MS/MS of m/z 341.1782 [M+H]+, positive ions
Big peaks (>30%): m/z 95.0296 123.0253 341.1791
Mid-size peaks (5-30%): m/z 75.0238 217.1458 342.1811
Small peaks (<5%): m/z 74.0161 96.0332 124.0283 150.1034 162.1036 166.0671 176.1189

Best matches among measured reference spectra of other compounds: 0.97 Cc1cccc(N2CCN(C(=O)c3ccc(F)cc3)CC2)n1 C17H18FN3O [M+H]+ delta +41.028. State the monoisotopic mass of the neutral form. 340.1699. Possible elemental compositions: C9H22F2N10S (-2.5 ppm), C19H21FN4O (+2.9 ppm), C14H27F2N2O3P (-5.3 ppm), C16H25FN4OS (-7.0 ppm), C17H31Cl2FO (-7.9 ppm); 42 CHNOPSFCl formulas within 10 ppm. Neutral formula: C19H21FN4O. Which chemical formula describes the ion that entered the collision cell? C19H22FN4O+. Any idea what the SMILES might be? O=C(c1ccc(F)cc1)N1CCN(c2ncc3c(n2)CCCC3)CC1. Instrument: Bruker timsTOF Pro 2. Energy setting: 20/40/60 eV combined. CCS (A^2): 178.7.
